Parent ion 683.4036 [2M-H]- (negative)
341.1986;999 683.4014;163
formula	C19H26N4O2
instrument	Bruker timsTOF Pro 2
collision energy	20 eV
ccs	258.2
